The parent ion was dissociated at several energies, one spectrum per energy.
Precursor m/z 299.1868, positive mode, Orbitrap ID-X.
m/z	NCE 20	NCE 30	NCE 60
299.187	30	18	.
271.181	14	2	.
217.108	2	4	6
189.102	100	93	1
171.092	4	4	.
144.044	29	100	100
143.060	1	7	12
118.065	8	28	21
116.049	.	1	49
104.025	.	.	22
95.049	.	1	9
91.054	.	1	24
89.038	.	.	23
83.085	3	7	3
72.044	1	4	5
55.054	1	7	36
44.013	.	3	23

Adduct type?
[M+H]+
Can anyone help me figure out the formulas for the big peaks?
144.044 C9H6NO+; 118.065 C8H8N+; 116.049 C8H6N+; 91.054 C7H7+; 89.038 C7H5+; 55.054 C4H7+
Suggest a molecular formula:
C17H22N4O
Structure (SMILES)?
n1nccn1-c1ccc(C(=O)N(CC)C2CCCCC2)cc1
